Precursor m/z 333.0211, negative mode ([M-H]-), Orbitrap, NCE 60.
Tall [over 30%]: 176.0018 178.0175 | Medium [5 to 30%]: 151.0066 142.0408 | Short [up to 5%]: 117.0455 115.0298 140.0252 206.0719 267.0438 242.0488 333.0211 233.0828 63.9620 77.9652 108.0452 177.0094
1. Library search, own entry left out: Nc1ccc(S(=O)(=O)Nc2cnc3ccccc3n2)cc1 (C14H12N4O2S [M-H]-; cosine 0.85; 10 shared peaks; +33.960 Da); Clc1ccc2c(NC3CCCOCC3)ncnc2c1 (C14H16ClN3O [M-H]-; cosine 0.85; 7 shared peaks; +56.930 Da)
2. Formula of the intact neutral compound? C14H11ClN4O2S
3. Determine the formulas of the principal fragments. 178.0175 C8H5ClN3-, 176.0018 C8H3ClN3-, 142.0408 C8H4N3-
4. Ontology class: Benzenesulfonamides
5. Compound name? Chlorsulfaquinoxaline
6. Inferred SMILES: Nc1ccc(S(=O)(=O)Nc2cnc3c(Cl)cccc3n2)cc1
